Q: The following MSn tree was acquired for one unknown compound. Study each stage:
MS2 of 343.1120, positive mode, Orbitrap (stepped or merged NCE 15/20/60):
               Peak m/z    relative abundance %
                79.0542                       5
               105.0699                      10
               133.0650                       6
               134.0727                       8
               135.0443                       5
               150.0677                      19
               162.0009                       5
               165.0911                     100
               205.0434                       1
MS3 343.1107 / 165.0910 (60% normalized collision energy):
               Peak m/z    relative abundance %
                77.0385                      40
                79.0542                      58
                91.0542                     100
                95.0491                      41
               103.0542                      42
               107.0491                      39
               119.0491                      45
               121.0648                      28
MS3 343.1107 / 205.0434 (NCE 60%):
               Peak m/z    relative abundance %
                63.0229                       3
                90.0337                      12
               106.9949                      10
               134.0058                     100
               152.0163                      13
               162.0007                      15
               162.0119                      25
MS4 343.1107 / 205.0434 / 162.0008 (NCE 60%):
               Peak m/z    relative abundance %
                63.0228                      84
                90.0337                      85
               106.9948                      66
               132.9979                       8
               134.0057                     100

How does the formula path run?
C18H19N2O3S+, minus C8H6N2OS gives C10H13O2+
C18H19N2O3S+, minus C8H10O2 gives C10H9N2OS+, minus C2H5N gives C8H4NOS+
1. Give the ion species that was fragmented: [M+H]+
2. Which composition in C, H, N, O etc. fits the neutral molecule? C18H18N2O3S
3. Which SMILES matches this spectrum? COc1ccc(C(C)NC(=O)c2ccc3ncsc3c2)cc1OC
